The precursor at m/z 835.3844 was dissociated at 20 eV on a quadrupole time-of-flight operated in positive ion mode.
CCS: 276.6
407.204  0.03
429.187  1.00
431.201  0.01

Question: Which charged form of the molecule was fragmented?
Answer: [2M+Na]+
Question: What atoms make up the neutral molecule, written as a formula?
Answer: C21H25F3N4O
Question: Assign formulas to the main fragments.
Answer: 429.187 C21H25F3N4NaO+
